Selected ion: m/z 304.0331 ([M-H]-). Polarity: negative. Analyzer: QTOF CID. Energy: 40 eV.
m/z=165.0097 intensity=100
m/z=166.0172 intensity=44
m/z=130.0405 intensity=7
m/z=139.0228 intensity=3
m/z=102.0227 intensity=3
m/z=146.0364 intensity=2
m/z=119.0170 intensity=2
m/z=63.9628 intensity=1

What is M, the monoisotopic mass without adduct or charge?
305.0401
Which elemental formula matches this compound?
C11H13ClFN3O2S
PRECURSOR_FORMULA:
C11H12ClFN3O2S-
Inferred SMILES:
O=S(=O)(CCCCF)Nc1ccc(Cl)c2cn[nH]c12
Name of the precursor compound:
N-(4-chloro-1H-indazol-7-yl)-4-fluorobutane-1-sulfonamide
